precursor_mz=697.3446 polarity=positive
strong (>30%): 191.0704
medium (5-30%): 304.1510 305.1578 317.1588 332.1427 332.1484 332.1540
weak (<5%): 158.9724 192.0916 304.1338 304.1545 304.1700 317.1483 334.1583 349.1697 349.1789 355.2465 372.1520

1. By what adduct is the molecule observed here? [2M+H]+
2. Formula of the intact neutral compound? C18H24N2O5
3. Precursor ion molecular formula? C36H49N4O10+
4. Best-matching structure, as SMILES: C(N)(=O)C1(COC)CCCN1C(=O)c1ccc(OC2CC2)cc1OC
5. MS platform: Bruker timsTOF Pro 2
6. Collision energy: 40 eV
7. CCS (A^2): 262.8
